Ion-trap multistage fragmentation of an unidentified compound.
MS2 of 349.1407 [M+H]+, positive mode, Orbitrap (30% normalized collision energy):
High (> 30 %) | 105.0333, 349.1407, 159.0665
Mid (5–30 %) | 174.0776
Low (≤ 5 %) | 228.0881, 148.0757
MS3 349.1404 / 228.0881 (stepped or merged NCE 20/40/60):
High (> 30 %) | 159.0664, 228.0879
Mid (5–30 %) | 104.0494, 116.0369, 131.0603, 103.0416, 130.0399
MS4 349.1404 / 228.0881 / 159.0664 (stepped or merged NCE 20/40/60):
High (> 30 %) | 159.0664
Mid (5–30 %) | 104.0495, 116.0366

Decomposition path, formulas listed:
C18H17N6O2+, minus C7H7NO gives C11H10N5O+
formula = C18H16N6O2
smiles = CC(NC(=O)c1ccccc1)c1nc(-c2ccc3c(c2)nnn3C)no1
